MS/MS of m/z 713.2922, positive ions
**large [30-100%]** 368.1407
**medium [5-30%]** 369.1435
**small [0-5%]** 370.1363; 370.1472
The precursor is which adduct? [2M+Na]+
Formula: C18H23N3O2S
Which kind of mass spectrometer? Bruker timsTOF Pro 2
Collision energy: 20 eV
CCS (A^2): 258.1
